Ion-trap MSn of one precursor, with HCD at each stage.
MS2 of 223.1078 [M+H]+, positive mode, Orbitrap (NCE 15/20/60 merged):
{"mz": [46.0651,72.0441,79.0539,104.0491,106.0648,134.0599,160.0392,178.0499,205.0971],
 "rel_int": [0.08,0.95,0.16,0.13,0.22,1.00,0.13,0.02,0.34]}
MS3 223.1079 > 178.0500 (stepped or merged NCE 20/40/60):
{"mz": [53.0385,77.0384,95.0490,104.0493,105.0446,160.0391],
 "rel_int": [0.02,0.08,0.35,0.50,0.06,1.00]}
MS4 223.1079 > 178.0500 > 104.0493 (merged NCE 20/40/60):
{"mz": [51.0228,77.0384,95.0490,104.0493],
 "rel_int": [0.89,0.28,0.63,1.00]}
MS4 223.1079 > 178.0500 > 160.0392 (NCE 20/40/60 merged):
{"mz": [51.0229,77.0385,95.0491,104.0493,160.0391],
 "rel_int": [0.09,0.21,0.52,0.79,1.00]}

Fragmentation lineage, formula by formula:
C11H15N2O3+ -(C2H7N)-> C9H8NO3+ -(C2H2O3)-> C7H6N+
C11H15N2O3+ -(C2H7N)-> C9H8NO3+ -(H2O)-> C9H6NO2+
1. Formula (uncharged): C11H14N2O3
2. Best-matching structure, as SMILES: Cc1ccc(NC(=O)N(C)C)c(C(=O)O)c1
